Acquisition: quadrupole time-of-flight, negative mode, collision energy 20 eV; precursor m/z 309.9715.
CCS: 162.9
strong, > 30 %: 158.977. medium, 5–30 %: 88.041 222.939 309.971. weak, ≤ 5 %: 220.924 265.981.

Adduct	[M-H]-
Formula	C10H11Cl2NO4S
Smiles	CN(CC(=O)O)S(=O)(=O)Cc1c(Cl)cccc1Cl
